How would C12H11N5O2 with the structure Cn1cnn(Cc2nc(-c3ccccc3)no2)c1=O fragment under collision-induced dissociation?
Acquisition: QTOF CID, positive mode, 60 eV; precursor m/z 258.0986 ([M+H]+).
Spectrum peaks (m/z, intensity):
77.0391 33
78.0437 25
91.0411 13
100.0523 29
104.0502 47
112.0514 100
Collision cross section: 154.9
